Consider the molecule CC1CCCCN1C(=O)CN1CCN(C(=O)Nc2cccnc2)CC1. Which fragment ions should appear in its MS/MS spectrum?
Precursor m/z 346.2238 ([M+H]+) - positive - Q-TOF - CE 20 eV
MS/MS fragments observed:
346.224=0.04 C18H28N5O2+
226.191=1.00 C12H24N3O+
219.124=0.02 C11H15N4O+
121.040=0.19 C6H5N2O+
99.092=0.10 C5H11N2+
